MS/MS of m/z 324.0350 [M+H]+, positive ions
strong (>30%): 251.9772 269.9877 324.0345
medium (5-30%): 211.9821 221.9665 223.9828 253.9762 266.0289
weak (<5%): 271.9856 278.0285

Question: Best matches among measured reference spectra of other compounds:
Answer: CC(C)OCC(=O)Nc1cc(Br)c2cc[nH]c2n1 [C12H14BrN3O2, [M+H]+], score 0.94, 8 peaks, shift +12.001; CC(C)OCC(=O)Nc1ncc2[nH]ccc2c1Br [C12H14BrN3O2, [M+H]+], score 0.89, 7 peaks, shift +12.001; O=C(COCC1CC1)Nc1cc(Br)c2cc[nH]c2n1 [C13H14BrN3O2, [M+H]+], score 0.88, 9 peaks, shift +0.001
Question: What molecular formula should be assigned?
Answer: C13H14BrN3O2
Question: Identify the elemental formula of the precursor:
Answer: C13H15BrN3O2+
Question: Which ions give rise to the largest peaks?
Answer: 269.9877 C9H9BrN3O2+, 251.9772 C9H7BrN3O+, 211.9821 C7H7BrN3+
Question: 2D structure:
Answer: O=C(COCC1CC1)Nc1ncc2[nH]ccc2c1Br
Question: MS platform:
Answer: Bruker timsTOF Pro 2
Question: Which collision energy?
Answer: 20 eV
Question: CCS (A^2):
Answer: 164.2
